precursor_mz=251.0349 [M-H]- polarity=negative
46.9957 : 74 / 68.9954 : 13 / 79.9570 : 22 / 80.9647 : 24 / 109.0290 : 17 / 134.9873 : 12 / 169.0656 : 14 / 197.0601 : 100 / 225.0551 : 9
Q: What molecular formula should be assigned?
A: C15H8O4
Q: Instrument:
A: Orbitrap ID-X
Q: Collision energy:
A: NCE 60%
